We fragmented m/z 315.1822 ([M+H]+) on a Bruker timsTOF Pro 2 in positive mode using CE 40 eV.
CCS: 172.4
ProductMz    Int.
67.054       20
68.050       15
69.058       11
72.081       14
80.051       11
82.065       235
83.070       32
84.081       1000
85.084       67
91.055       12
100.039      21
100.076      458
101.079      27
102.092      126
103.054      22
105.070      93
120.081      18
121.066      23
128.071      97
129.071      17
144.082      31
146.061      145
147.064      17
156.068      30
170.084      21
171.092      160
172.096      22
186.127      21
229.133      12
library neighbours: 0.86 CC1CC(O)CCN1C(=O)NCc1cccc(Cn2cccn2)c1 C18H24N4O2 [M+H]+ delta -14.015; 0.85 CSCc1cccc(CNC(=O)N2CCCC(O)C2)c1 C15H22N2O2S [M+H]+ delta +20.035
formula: C17H22N4O2
fragments: 100.076 C5H10NO+; 84.081 C5H10N+; 82.065 C5H8N+
smiles: CC1(O)CCN(C(=O)NCc2cccc(Cn3cccn3)c2)C1
